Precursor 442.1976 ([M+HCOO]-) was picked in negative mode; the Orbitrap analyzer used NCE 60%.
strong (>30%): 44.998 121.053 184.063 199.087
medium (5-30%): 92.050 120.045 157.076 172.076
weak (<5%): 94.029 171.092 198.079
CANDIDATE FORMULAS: C16H28N7O3P (+0.7 ppm), C20H29F2N3OS (-1.4 ppm), C22H27N3O4 (-1.9 ppm), C13H29FN7O4P (-2.2 ppm), C15H24F5N7 (-4.9 ppm); 35 CHNOPSFCl formulas within 5 ppm
FORMULA: C22H27N3O4
FRAGMENTS: 199.087 C12H11N2O-, 172.076 C11H10NO-, 157.076 C10H9N2-, 121.053 C7H7NO-, 120.045 C7H6NO-
SMILES: Cc1cc(Oc2ccncc2)ccc1NC(=O)NCC12CCC(CO)(CC1)OC2
